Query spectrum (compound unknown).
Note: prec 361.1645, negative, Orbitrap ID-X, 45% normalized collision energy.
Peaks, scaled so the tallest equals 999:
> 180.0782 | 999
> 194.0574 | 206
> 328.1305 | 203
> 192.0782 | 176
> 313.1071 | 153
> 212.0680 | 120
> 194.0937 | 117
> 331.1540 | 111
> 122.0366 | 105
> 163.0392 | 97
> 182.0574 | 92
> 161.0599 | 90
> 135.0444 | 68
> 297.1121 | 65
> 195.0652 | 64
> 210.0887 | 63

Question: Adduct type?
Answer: [M-H]-
Question: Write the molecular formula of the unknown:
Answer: C20H26O6
Question: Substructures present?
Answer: phenol; alcohol; methoxy; benzene ring
Question: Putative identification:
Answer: Tetrahydrodehydrodiconiferyl alcohol
Question: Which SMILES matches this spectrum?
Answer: c1(OC)cc(CC(CO)c2cc(CCCO)cc(OC)c2O)ccc1O
